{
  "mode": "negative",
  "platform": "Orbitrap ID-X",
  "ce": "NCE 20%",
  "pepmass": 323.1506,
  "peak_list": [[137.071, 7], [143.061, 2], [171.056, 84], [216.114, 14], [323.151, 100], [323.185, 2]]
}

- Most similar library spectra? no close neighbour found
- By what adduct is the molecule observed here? [M-H]-
- Computed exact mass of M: 324.1586
- Chemical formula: C18H20N4O2
- Which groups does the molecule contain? amide; methoxy; benzene ring; pyridine; imidazole
- Annotated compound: 3-(1H-1,3-BENZODIAZOL-2-YL)-N-[(2-METHOXYPYRIDIN-3-YL)METHYL]-N-METHYLPROPANAMIDE
- Structure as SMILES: c1(CCC(=O)N(C)Cc2cccnc2OC)nc2ccccc2[nH]1
